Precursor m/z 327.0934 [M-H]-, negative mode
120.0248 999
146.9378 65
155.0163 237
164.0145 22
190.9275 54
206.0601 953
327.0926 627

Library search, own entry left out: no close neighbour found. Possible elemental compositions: C11H11F3N8O (-0.4 ppm), C13H17FN4O3S (+0.4 ppm), C14H21N2O3PS (-1.1 ppm), C21H13FN2O (-1.6 ppm), C8H17F5N4O2S (+4.4 ppm); 34 CHNOPSFCl formulas within 5 ppm. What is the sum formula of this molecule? C21H13FN2O. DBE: 16. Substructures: amide; nitrile; benzene ring; aryl fluoride. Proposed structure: N#Cc1ccc(C(=O)Nc2ccc3c(c2)Cc2ccccc2-3)c(F)c1. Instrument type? Orbitrap ID-X. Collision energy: 20% (normalized).
